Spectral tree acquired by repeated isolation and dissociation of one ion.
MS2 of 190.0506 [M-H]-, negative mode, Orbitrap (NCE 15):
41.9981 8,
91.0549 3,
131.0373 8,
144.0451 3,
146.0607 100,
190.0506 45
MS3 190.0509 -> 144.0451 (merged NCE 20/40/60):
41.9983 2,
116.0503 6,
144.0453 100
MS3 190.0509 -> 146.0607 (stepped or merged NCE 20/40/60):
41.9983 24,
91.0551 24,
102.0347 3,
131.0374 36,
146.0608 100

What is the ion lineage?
C10H8NO3- -(CH2O2)-> C9H6NO-
C10H8NO3- -(CO2)-> C9H8NO-
{"formula": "C10H9NO3", "smiles": "O=C(O)CN1Cc2ccccc2C1=O"}
